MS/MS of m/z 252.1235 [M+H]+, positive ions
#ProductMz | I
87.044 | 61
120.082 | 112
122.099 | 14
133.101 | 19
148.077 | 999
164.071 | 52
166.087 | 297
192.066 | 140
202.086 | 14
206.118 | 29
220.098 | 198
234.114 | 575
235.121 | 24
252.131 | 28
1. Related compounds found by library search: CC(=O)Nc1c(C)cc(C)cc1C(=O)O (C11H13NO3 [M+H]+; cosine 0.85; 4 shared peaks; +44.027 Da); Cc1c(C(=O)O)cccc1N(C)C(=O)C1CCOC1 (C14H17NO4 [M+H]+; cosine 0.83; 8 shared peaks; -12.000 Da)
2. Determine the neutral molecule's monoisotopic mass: 251.1158
3. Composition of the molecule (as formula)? C13H17NO4
4. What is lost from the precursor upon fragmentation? H2O (water) to 234.114
5. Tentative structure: COCCC(=O)Nc1cc(C(=O)O)c(C)cc1C
6. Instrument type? Bruker timsTOF Pro 2
7. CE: 20 eV
8. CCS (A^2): 222.1
